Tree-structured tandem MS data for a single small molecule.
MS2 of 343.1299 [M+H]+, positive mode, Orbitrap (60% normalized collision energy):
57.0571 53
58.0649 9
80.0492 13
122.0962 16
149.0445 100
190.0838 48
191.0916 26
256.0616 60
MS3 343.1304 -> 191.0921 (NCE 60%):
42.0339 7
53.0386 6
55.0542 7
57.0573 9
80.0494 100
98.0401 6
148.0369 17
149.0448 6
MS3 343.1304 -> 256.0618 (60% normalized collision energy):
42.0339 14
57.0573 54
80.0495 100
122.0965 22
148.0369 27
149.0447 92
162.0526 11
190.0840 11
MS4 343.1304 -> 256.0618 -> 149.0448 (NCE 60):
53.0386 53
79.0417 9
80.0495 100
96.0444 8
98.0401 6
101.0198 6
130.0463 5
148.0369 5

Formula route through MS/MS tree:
C13H22F3N2O3S+ -(C4H10NO3S)-> C9H12F3N+
C13H22F3N2O3S+ -(C4H9NO)-> C9H13F3NO2S+ -(C3H7O2S)-> C6H6F3N+
Q: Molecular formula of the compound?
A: C13H21F3N2O3S
Q: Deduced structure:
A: CC(C)NC(=O)CN1CC2C(C(F)(F)F)(CCCS2(=O)=O)C1
